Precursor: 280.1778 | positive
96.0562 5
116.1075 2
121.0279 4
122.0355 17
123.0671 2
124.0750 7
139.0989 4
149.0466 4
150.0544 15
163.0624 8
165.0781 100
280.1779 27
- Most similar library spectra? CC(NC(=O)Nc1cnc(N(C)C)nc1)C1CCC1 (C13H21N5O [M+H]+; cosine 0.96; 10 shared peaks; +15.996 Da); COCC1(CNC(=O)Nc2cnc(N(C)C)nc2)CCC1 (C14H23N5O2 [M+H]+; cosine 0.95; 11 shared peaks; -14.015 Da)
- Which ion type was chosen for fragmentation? [M+H]+
- Empirical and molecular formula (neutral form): C13H21N5O2
- formula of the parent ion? C13H22N5O2+
- Structure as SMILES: COCC1(NC(=O)Nc2cnc(N(C)C)nc2)CCC1
- Instrument: Bruker timsTOF Pro 2
- Energy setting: stepped 20/40/60 eV
- Collision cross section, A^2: 168.7
